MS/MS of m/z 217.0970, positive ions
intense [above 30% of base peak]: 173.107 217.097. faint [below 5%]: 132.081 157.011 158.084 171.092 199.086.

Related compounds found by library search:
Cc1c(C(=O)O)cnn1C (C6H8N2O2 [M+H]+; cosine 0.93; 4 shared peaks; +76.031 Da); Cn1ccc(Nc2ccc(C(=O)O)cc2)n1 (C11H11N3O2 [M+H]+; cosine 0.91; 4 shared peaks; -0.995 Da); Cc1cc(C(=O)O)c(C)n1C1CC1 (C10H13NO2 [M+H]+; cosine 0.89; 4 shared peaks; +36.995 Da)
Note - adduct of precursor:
[M+H]+
Empirical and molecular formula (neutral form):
C12H12N2O2
Report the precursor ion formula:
C12H13N2O2+
Major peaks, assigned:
173.107 C11H13N2+
Can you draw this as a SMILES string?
C(=O)(O)c1cc(C)n(-c2cccnc2)c1C
Which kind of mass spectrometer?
Orbitrap ID-X
Collision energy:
NCE 20%
